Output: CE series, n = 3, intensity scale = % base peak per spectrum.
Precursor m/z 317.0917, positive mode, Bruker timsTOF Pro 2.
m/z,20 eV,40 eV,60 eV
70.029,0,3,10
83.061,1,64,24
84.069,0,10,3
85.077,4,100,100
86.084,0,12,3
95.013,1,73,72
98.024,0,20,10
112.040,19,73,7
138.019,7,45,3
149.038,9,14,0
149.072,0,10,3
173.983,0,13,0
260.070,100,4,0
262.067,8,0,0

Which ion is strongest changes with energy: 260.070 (C9H14N3O4S+) at the low end, 85.077 (C4H9N2+) at the high end.
1. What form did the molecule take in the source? [M+H]+
2. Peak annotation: 260.070 C9H14N3O4S+; 149.038 C4H9N2O2S+; 112.040 C5H6NO2+; 95.013 C5H3O2+; 86.084 C4H10N2+; 85.077 C4H9N2+; 83.061 C4H7N2+
3. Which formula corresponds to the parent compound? C11H16N4O5S
4. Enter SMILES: CNC(=O)N1CCN(S(=O)(=O)c2ccc(C(N)=O)o2)CC1
